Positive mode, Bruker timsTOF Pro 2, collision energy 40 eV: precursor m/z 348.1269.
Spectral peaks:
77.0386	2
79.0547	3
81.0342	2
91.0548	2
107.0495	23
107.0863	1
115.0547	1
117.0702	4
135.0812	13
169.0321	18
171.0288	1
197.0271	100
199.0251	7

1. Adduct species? [M+H]+
2. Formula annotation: C18H21NO4S
3. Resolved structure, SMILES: Cc1ccc(S(C)(=O)=O)cc1C(=O)N1CCCCC1c1ccco1
